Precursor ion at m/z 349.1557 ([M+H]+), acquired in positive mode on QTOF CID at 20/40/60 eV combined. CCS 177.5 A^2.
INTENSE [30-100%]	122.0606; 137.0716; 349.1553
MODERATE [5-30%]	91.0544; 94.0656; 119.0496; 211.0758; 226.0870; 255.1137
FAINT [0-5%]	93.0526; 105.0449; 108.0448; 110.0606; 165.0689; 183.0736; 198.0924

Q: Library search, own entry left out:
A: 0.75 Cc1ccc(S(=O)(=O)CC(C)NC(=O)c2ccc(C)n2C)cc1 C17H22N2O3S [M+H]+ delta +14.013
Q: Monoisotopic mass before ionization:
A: 348.1474
Q: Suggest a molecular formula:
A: C21H20N2O3
Q: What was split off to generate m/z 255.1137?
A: C6H6O
Q: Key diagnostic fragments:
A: 91.0544 = benzyl/tropylium
Q: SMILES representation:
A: COc1ccc(CNC(=O)c2ccccc2COc2ccccc2)cn1
